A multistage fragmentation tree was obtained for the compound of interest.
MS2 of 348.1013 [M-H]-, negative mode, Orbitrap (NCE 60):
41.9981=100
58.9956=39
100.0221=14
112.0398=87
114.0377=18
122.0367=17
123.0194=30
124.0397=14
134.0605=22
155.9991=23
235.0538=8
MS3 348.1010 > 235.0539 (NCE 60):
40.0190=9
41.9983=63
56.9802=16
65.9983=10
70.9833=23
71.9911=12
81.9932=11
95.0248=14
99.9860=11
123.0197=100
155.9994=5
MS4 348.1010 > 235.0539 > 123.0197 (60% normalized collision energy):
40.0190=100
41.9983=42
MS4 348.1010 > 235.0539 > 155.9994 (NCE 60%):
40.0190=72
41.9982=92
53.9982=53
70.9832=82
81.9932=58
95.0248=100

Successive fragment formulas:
C16H18N3O4S- -(C5H7NO2)-> C11H11N2O2S- -(C6H8S)-> C5H3N2O2-
C16H18N3O4S- -(C5H7NO2)-> C11H11N2O2S- -(C6H7)-> C5H4N2O2S-
1. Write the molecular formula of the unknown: C16H19N3O4S
2. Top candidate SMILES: CC1=C(C(=O)O)N2C(=O)C(NC(=O)C(N)C3=CCC=CC3)C2SC1
3. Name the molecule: cephradine
